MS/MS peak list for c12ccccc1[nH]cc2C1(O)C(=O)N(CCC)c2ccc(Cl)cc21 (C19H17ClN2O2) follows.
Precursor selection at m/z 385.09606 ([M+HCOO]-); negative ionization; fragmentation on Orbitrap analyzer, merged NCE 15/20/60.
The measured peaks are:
41.99810 ... 4 CNO- | 44.99772 ... 7 | 116.04983 ... 100 | 295.10064 ... 84 C18H16ClN2- | 339.09061 ... 29 C19H16ClN2O2- | 347.06055 ... 4
